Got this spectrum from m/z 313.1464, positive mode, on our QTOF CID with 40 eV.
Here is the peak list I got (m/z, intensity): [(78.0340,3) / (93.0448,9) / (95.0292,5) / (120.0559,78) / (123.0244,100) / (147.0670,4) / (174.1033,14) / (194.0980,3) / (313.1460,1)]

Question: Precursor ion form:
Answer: [M+H]+
Question: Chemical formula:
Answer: C17H17FN4O
Question: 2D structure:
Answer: c1ccc(C(=O)NC(c2nnc3ccccn23)C(C)C)c(F)c1
